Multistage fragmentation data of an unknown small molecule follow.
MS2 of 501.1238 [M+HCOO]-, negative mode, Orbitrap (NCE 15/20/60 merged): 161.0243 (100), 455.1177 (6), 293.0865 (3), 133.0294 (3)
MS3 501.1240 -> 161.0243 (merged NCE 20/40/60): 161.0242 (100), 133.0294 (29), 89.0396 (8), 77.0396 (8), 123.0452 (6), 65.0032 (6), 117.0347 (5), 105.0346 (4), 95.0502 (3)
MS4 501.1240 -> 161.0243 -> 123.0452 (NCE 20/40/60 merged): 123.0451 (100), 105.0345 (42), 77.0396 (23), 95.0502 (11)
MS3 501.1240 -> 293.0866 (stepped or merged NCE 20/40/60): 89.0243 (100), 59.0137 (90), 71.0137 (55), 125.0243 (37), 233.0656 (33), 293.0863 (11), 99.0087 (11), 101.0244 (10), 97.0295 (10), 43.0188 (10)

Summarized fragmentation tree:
C21H25O14- -(C12H20O11)-> C9H5O3-
C21H25O14- -(C10H8O5)-> C11H17O9-
formula	C20H24O12
class	Coumarins and derivatives / Coumarin glycosides
np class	Shikimates and Phenylpropanoids > Coumarins > Simple coumarins
smiles	O=c1ccc2ccc(OC3OC(COC4OCC(O)(CO)C4O)C(O)C(O)C3O)cc2o1
name	apiosylskimmin
